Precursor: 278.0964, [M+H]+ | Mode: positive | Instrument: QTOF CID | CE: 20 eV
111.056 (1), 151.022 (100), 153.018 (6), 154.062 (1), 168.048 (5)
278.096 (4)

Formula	C13H15N3O2S
Groups	amide, thiophene
Smiles	c1c(C(=O)NCCc2nc(C)no2)sc2c1CCC2
